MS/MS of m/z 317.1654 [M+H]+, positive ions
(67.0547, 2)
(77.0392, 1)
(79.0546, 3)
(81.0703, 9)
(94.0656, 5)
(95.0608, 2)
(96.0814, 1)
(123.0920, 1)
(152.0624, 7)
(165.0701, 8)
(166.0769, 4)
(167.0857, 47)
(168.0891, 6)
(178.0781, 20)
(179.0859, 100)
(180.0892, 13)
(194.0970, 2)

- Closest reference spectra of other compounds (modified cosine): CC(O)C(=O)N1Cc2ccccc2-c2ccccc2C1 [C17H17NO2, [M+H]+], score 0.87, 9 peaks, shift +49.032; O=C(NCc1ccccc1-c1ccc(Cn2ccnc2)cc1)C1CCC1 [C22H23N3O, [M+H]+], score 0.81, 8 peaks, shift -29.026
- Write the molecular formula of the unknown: C21H20N2O
- What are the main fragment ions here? 179.0859 C14H11+; 178.0781 C14H10+; 167.0857 C13H11+
- Structure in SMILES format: N#CC1(C(=O)N2Cc3ccccc3-c3ccccc3C2)CCCC1
- Instrument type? Bruker timsTOF Pro 2
- Energy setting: 40 eV
- CCS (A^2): 176.5
